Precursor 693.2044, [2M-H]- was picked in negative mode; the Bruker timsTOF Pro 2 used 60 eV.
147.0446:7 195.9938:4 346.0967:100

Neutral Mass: 347.1052
Formula: C15H17N5O3S
Smiles: O=c1[nH]c2ccc(S(=O)(=O)NCc3cn4c(n3)CCCC4)cc2[nH]1
